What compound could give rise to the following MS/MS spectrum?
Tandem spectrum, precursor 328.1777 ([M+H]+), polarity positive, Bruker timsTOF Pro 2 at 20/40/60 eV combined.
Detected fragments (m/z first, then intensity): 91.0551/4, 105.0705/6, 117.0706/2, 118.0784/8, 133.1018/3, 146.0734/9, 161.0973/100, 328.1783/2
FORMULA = C17H21N5O2
SMILES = CC(C)(C)c1ccc(C(=O)N2CC(n3cc(C(N)=O)nn3)C2)cc1
